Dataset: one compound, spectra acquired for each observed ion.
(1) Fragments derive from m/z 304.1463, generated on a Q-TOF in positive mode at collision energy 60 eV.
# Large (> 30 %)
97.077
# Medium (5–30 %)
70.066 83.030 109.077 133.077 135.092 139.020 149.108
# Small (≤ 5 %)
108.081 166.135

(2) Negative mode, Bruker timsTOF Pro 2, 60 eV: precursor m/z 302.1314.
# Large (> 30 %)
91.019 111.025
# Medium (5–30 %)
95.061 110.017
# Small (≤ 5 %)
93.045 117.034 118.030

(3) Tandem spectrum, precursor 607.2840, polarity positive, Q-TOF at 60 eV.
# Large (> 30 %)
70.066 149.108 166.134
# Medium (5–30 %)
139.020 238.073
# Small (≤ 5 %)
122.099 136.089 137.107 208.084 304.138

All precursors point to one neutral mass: 303.1390 from 304.1463 as [M+H]+; 303.1387 from 302.1314 as [M-H]-; 303.1384 from 607.2840 as [2M+H]+.
Which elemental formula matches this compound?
C16H18FN3O2
Which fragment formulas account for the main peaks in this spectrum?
from the [M-H]- precursor, 111.025 C6H4FO-; 95.061 C5H7N2-; 91.019 C6H3O-
State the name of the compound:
2-[2-(1,5-dimethyl-1H-pyrazol-4-yl)pyrrolidine-1-carbonyl]-3-fluorophenol
Structure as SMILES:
Cc1c(C2CCCN2C(=O)c2c(O)cccc2F)cnn1C
